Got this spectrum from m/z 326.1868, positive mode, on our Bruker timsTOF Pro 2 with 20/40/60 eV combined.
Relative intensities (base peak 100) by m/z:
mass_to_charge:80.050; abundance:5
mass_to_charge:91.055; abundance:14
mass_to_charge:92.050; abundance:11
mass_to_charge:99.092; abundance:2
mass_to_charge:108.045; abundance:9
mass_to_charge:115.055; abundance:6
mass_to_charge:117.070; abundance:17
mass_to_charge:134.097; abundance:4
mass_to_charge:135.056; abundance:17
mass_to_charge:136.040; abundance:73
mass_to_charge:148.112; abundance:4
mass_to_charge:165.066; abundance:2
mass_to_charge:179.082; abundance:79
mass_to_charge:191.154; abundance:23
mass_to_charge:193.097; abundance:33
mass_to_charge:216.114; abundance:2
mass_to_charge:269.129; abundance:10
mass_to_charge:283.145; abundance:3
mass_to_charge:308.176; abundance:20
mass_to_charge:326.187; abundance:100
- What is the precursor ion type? [M+H]+
- Neutral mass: 325.1790
- Formula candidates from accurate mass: C11H25ClFN7O (+0.6 ppm), C14H26F3N3S (-1.3 ppm), C19H23N3O2 (+1.5 ppm), C16H27ClF3N (+3.4 ppm), C11H27N5O4S (+3.5 ppm); 27 CHNOPSFCl formulas within 10 ppm
- Which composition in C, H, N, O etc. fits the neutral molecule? C19H23N3O2
- Formula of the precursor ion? C19H24N3O2+
- What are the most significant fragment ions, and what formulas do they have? 308.176 C19H22N3O+, 193.097 C10H13N2O2+, 191.154 C12H19N2+, 179.082 C9H11N2O2+, 136.040 C7H6NO2+
- Which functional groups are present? amide; tertiary amine; benzene ring; pyridine; piperazine
- Which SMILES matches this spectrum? Cc1cncc(C(=O)N2CCN(C)C(Cc3ccccc3)C2)c1O
